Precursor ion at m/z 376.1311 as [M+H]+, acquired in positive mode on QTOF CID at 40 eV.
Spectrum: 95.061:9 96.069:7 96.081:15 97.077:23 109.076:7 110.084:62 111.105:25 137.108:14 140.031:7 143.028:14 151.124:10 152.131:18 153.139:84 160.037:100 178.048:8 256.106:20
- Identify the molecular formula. C16H20F3N3O2S
- In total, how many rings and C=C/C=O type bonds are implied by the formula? 7
- What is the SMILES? CCCCn1c(S(=O)(=O)Cc2ccc(C(F)(F)F)cn2)nc(C)c1C
